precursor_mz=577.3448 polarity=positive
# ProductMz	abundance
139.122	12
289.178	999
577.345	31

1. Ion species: [2M+H]+
2. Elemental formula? C14H20N6O
3. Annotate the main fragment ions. 289.178 C14H21N6O+
4. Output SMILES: Cn1ccn2c(CN3CC4CCCC4(N)C3)nnc2c1=O
5. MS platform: Bruker timsTOF Pro 2
6. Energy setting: 20 eV
7. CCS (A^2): 226.9
